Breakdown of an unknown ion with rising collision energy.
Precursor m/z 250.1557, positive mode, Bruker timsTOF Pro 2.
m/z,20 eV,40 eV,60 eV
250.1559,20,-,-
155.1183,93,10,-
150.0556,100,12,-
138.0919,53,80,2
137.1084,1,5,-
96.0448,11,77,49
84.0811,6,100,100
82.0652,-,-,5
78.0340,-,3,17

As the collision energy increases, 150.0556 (C8H8NO2+) gives way to 84.0811 (C5H10N+) as the dominant ion.
Adduct	[M+H]+
Fragments	155.1183 C8H15N2O+, 150.0556 C8H8NO2+, 138.0919 C8H12NO+, 96.0448 C5H6NO+, 84.0811 C5H10N+, 78.0340 C5H4N+
Formula	C13H19N3O2
Smiles	NC1CCCN(C(=O)CCn2ccccc2=O)C1
